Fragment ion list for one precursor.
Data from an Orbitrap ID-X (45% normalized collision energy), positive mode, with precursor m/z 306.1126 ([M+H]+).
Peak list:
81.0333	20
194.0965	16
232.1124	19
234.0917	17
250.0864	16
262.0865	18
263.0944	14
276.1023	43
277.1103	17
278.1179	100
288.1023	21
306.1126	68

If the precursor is [M+H]+, then M = 306.1126 - 1.0073 = 305.1053 Da.
Within 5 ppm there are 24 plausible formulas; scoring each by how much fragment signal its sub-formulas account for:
C10H17FN5O3P +0.1 ppm, 100%
C19H15NO3 +0.4 ppm, 100%
C11H17ClFN5O2 -0.5 ppm, 94%
C11H16F5NO3 +0.9 ppm, 88%
C9H13F2N7O3 +1.7 ppm, 95%
Parsimony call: C19H15NO3 (+0.4 ppm, RDBE 13) beats C10H17FN5O3P, which covers the fragments equally but needs more heteroatom kinds.
Here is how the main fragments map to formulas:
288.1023 C19H14NO2+, loss of water (H2O)
278.1179 C18H16NO2+, loss of carbon monoxide (CO)
276.1023 C18H14NO2+, loss of formaldehyde (CH2O)
262.0865 C17H12NO2+, loss of C2H4O
232.1124 C17H14N+, loss of C2H2O3
Which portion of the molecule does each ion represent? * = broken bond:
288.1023 *C(=O)c1c2c(nc3ccccc13)C(=Cc1ccco1)CCC2
Answer: C19H15NO3, O=C(O)c1c2c(nc3ccccc13)C(=Cc1ccco1)CCC2
Remember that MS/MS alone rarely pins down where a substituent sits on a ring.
